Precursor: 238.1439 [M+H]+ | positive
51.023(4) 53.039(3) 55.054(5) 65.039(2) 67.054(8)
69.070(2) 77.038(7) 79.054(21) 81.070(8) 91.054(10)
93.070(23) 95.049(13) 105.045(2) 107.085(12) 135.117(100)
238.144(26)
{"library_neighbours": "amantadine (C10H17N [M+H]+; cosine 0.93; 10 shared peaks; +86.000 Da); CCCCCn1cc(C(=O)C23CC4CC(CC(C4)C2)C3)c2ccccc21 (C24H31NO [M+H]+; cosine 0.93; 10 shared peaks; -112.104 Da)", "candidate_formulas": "C13H19NO3 (+0.5 ppm), C8H20ClN5O (+4.2 ppm), C7H20N5O2P (+4.9 ppm); 6 CHNOPSFCl formulas within 5 ppm", "formula": "C13H19NO3", "name": "1-adamantecarboxylic acid glycine", "smiles": "O=C(O)CNC(=O)C12CC3CC(CC(C3)C1)C2", "instrument": "Orbitrap ID-X, MSn scans merged into one pseudo-MS2", "collision_energy": "NCE 15/20/30/40/60 merged"}
